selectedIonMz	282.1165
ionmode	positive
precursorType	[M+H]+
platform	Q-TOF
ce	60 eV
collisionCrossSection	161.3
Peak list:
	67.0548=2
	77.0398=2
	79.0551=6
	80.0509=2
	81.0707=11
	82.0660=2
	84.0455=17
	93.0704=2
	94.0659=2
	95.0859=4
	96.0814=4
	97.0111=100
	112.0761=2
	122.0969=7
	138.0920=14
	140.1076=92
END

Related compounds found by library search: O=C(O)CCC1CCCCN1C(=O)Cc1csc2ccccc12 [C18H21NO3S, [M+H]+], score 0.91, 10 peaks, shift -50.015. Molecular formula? C14H19NO3S. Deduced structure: C1CCN(C(=O)Cc2ccsc2)C(CCC(=O)O)C1.
